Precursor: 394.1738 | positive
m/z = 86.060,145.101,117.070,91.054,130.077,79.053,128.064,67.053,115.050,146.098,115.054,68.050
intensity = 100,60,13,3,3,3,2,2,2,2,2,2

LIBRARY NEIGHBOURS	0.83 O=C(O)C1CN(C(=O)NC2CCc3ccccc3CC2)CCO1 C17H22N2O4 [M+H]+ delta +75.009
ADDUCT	[M+Na]+
FORMULA	C20H25N3O4
FRAGMENTS	145.101 C11H13+; 117.070 C9H9+; 91.054 C7H7+; 86.060 C4H8NO+
GROUPS	amide, methoxy, benzene ring, morpholine
SMILES	COCc1nc(C2COCCN2C(=O)Cc2ccc3c(c2)CCCC3)no1
INSTRUMENT	Bruker timsTOF Pro 2
COLLISION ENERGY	60 eV
CCS	184.6
